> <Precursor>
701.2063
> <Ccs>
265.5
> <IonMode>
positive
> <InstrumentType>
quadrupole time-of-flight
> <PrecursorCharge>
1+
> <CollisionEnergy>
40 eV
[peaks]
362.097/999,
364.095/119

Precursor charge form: [2M+Na]+
So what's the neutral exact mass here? 339.1075
Top-ranked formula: C15H21N3O2S2
Formula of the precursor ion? C30H42N6NaO4S4+
